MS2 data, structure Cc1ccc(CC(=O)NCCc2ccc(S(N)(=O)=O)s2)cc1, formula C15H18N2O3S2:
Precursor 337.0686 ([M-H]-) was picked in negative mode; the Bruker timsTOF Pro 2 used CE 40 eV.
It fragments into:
79.9813|100 = H2NO2S-
77.9656|66 = NO2S-
187.9842|23 = C6H6NO2S2-
94.9959|18 = C5H3S-
175.9842|14 = C5H6NO2S2-
256.0802|13 = C15H14NOS-
230.9917|10
61.9706|8 = NOS-
78.9737|6 = HNO2S-
174.9759|3 = C5H5NO2S2-
63.9612|3 = O2S-
97.0112|3 = C5H5S-
Collision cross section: 173.1
